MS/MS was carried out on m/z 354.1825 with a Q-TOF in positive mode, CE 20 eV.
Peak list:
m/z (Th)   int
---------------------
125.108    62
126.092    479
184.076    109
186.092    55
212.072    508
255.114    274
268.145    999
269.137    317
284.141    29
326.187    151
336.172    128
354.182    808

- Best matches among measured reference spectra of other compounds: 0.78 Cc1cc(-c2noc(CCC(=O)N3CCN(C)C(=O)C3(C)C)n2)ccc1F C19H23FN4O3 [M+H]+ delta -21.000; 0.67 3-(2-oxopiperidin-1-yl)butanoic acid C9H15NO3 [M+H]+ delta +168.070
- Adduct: [M+H]+
- What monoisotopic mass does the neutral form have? 353.1739
- Which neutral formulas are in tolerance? C17H30ClF2NS (-0.9 ppm), C20H23N3O3 (+3.6 ppm), C10H21F2N9O3 (+4.8 ppm), C15H23F4N3O2 (+7.3 ppm); 45 CHNOPSFCl formulas within 10 ppm
- State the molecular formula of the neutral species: C20H23N3O3
- Main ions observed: 268.145 C16H18N3O+, 212.072 C13H10NO2+, 126.092 C7H12NO+
- Neutral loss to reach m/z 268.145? C4H6O2
- In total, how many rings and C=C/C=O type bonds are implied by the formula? 11
- Annotated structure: CN1CCN(C(=O)c2nc(-c3ccccc3)oc2C2CC2)C(C)(C)C1=O
